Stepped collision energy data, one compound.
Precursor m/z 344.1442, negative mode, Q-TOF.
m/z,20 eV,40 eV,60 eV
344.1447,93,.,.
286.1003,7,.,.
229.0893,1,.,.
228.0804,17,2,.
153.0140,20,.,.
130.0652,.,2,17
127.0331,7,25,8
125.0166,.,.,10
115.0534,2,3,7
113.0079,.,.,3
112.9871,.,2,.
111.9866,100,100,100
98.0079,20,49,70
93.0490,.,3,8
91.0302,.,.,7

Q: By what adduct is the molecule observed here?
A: [M-H]-
Q: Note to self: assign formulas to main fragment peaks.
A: 228.0804 C9H14N3O2S-, 153.0140 C6H5N2OS-, 130.0652 C9H8N-, 127.0331 C5H7N2S-, 98.0079 C4H4NS-
Q: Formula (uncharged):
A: C18H23N3O2S
Q: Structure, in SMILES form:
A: Cc1ncc(CNC(=O)N(CCCO)C2CCc3ccccc32)s1
